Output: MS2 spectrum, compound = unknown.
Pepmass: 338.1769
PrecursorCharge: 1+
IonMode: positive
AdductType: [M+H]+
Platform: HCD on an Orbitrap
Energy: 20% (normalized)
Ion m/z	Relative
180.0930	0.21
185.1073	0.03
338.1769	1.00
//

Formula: C19H20FN5
Smiles: CCc1ncnc(N2CC(n3c(C4CC4)nc4ccccc43)C2)c1F
